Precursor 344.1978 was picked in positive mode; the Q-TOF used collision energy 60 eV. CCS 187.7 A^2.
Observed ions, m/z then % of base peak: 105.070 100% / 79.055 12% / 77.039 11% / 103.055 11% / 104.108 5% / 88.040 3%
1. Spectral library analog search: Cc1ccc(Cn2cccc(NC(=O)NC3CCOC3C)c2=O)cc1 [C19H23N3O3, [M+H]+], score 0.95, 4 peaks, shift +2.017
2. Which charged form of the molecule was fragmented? [M+H]+
3. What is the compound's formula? C19H25N3O3
4. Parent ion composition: C19H26N3O3+
5. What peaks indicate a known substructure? 77.039 = phenyl
6. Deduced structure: c1cc(NC(=O)N(CCO)C(C)C)c(=O)n(Cc2ccc(C)cc2)c1
7. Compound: 3-(2-hydroxyethyl)-1-{1-[(4-methylphenyl)methyl]-2-oxo-1,2-dihydropyridin-3-yl}-3-(propan-2-yl)urea
